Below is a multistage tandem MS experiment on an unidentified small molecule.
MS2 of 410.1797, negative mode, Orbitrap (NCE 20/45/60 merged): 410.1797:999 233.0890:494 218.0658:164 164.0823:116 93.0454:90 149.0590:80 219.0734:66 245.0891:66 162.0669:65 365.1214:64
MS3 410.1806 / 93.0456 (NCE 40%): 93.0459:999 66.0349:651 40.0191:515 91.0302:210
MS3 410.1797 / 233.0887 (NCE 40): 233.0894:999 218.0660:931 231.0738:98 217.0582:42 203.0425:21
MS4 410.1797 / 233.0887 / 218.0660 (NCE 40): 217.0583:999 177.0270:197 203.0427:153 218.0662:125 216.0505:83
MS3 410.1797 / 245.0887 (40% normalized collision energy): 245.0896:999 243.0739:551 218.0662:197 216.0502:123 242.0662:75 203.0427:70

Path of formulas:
C22H22F2N5O-, minus C17H17F2N3O gives C5H5N2-
C22H22F2N5O-, minus C9H11N3O gives C13H11F2N2-, minus CH3 gives C12H8F2N2-
C22H22F2N5O-, minus C8H11N3O gives C14H11F2N2-
ADDUCT: [M-H]-
FORMULA: C22H23F2N5O
SMILES: CN(C)C(=O)c1cccnc1N1CCC(c2ncc(-c3ccc(F)c(F)c3)[nH]2)CC1
